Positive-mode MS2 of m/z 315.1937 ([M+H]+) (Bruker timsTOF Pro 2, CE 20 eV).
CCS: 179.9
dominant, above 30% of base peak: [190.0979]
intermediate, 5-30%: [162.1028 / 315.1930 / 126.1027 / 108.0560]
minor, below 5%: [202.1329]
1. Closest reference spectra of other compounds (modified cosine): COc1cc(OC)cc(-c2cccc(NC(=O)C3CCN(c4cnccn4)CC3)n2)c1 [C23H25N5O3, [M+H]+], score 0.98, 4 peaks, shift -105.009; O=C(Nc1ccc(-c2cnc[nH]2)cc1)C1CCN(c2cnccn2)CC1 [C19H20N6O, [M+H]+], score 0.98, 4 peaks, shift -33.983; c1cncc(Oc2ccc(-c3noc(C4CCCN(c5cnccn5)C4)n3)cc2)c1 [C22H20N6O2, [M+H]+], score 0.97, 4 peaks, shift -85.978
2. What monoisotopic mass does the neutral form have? 314.1855
3. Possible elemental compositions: C15H26F4O2 (-1.5 ppm), C8H24ClFN10 (+2.0 ppm), C16H22N6O (+2.9 ppm), C11H28FN4O3P (-6.0 ppm), C18H31ClS (+9.3 ppm); 23 CHNOPSFCl formulas within 10 ppm
4. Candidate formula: C16H22N6O
5. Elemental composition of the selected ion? C16H23N6O+
6. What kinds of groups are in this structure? amide; piperidine; pyrazole
7. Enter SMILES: CCCc1cc(NC(=O)C2CCN(c3cnccn3)CC2)n[nH]1
